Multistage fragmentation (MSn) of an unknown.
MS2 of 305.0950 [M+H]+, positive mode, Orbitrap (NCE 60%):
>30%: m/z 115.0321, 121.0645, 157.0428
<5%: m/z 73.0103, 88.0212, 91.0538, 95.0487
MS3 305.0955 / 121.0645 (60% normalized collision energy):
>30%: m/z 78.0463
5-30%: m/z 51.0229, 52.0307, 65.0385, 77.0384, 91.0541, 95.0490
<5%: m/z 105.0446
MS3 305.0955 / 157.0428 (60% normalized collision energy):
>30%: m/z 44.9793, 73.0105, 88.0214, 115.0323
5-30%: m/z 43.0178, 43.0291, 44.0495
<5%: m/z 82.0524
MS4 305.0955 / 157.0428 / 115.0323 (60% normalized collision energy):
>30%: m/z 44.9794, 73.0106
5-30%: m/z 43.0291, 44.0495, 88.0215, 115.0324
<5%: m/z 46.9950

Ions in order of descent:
C15H17N2O3S+, minus C7H8N2O2S gives C8H9O+
C15H17N2O3S+, minus C9H8O2 gives C6H9N2OS+, minus C2H2O gives C4H7N2S+
What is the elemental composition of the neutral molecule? C15H16N2O3S. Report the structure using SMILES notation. COc1ccc(CC(=O)Nc2nc(C)c(C(C)=O)s2)cc1.
